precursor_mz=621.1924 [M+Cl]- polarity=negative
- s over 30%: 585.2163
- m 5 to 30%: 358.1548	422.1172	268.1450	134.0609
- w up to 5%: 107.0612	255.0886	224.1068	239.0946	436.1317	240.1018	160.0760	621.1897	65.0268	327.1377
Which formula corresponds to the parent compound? C32H34N4O5S
Give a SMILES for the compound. COc1ccc(-c2cccc(C(=O)N(C)C)c2)cc1S(=O)(=O)Nc1cccc(NCCNC(=O)c2cccc(C)c2)c1
Can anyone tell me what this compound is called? Orexin 2 Receptor Agonist
Which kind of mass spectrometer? Orbitrap ID-X
Energy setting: stepped or merged NCE 15/20/60
